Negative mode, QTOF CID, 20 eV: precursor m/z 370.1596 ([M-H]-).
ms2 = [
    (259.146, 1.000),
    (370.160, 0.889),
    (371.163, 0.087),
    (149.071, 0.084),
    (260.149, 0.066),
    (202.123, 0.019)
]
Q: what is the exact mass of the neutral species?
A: 371.1667
Q: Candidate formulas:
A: C20H25N3O2S (+0.3 ppm), C19H30ClNO2S (-4.6 ppm), C18H24F3N3S (+6.9 ppm); 70 CHNOPSFCl formulas within 10 ppm
Q: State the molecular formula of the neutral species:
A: C20H25N3O2S
Q: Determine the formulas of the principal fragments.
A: 259.146 C15H19N2O2-, 149.071 C8H9N2O-
Q: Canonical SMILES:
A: c1(C)ncc(CN(C)C(=O)c2cccc(NC(=O)C3CCCCC3)c2)s1
Q: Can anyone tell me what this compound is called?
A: 3-cyclohexaneamido-N-methyl-N-[(2-methyl-1,3-thiazol-5-yl)methyl]benzamide
